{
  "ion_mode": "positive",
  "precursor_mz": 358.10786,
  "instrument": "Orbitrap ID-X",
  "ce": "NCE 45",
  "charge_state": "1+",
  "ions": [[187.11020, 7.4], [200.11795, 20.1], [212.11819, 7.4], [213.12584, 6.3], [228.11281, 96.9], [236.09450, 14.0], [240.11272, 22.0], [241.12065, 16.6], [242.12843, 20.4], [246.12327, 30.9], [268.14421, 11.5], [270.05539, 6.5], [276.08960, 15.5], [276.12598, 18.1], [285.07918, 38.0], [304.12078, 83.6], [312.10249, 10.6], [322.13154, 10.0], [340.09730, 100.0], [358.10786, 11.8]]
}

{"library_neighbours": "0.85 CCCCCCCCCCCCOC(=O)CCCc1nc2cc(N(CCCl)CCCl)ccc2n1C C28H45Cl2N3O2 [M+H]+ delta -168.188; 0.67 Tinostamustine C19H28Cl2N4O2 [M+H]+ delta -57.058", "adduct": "[M+H]+", "formula": "C16H21Cl2N3O2", "smiles": "Cn1c(CCCC(=O)O)nc2cc(N(CCCl)CCCl)ccc21", "name": "Bendamustine"}
